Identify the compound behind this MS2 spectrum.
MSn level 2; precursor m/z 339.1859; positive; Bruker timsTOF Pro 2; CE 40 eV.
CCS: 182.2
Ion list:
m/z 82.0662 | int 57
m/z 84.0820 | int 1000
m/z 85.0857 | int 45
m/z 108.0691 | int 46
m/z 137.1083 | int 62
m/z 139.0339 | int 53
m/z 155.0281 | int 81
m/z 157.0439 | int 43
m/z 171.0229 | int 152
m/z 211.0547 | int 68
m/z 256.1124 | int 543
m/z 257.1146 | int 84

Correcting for [M+H]+, the parent compound comes out at 339.1859 - 1.0073 = 338.1786 Da.
Of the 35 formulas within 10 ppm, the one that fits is C16H26N4O2S (+2.9 ppm, RDBE 6).
With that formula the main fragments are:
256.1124 C11H18N3O2S+, loss of C5H9N
211.0547 C9H11N2O2S+, loss of C7H16N2
157.0439 C6H9N2OS+, loss of C10H18N2O
155.0281 C6H7N2OS+, loss of C10H20N2O
139.0339 C6H7N2S+, loss of C10H20N2O2
137.1083 C8H13N2+, loss of C8H14N2O2S
108.0691 C6H8N2+, loss of C10H19N2O2S
84.0820 C5H10N+, loss of C11H17N3O2S; tetrahydropyridinium (piperidine type)
82.0662 C5H8N+, loss of C11H19N3O2S
Substructures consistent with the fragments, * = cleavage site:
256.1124 *N(C1CC1)S(=O)(=O)c1cc(C2CC2)nn1CC
108.0691 *c1cc(C2CC2)nn1*
84.0820 *C1CCNCC1
82.0662 *C1CCNCC1
Structure: CCn1nc(C2CC2)cc1S(=O)(=O)N(C1CCNCC1)C1CC1 (C16H26N4O2S).
